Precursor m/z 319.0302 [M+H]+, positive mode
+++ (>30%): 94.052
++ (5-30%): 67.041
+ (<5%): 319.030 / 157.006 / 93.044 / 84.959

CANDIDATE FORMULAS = C15H11ClN2O2S (-0.2 ppm), C10H8F2N4O4S (-1.6 ppm), C11H10O11 (+1.9 ppm), C18H4F2N2O2 (-3.6 ppm), C12H12ClFN2O3S (-3.8 ppm); 45 CHNOPSFCl formulas within 5 ppm
FORMULA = C15H11ClN2O2S
FRAGMENTS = 94.052 C5H6N2+
GROUPS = sulfonamide, benzene ring, pyridine, aryl chloride
SMILES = O=S(=O)(Nc1cccnc1)c1ccc(Cl)c2ccccc12
INSTRUMENT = Orbitrap ID-X
COLLISION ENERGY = NCE 45%
